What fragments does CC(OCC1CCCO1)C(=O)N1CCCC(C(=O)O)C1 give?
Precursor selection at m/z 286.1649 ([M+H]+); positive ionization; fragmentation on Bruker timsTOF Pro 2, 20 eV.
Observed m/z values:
286.166 100
202.108 25
184.097 17
166.087 16
156.103 8
138.092 2
130.087 21
129.091 14
128.071 5
112.076 3
85.065 38
67.054 2
